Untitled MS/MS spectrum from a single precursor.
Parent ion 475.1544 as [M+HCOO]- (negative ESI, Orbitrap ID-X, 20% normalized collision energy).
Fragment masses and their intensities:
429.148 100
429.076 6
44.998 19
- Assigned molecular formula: C22H26N2O5S
- Propose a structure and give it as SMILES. c1(S(=O)(=O)NC2CCCC2)ccc2c(c1)CCN2C(=O)c1ccc(OC)cc1OC
